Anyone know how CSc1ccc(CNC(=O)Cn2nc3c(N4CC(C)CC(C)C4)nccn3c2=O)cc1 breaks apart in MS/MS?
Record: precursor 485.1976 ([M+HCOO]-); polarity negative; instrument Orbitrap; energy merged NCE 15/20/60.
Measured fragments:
44.998 100
97.004 13
184.097 8
207.058 10
234.047 5
246.135 7
439.191 40
